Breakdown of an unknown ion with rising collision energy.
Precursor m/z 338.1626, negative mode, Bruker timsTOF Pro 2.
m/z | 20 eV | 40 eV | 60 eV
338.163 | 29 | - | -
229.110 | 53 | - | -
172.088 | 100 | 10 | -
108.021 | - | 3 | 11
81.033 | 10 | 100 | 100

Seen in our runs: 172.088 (C10H10N3-) tops the low-energy scan, 81.033 (C5H5O-) tops the high-energy scan.
Q: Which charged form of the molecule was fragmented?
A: [M-H]-
Q: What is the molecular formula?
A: C18H21N5O2
Q: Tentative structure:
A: Cc1noc(C)c1CN(C)C(=O)Nc1cnn(Cc2ccccc2)c1
